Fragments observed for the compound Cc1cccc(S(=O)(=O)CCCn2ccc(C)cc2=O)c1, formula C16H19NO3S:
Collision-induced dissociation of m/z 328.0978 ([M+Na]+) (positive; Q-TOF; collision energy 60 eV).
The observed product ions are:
mz,intensity
78.033,110
92.050,433
93.058,85
94.065,999
110.062,65
122.061,395
150.091,273
CCS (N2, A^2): 176.8
